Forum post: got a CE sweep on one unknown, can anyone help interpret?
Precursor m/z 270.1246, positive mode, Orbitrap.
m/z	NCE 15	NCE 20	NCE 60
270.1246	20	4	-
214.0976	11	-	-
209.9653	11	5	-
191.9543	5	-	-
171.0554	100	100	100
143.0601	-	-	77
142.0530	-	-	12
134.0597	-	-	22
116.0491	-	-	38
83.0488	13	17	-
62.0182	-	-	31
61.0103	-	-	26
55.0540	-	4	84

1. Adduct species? [M+H-H2O]+
2. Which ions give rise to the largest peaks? 214.0976 C12H12N3O+; 171.0554 C10H7N2O+; 143.0601 C9H7N2+; 116.0491 C8H6N+; 83.0488 C5H7O+; 55.0540 C4H7+
3. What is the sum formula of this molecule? C15H17N3O3
4. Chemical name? 2-methyl-3-{[4-(1H-pyrazol-1-yl)phenyl]formamido}butanoic acid
5. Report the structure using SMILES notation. c1cc(-n2cccn2)ccc1C(=O)NC(C)C(C)C(=O)O
